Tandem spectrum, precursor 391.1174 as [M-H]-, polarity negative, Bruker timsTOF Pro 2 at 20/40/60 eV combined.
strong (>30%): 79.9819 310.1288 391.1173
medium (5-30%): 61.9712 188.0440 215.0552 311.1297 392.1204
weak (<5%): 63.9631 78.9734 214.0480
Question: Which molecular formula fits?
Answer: C14H19F3N6O2S
Question: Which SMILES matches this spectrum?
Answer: FC(F)(F)c1nnc2c(C)c(C)c(N3CCC(CS(N)(=O)=O)CC3)nn12
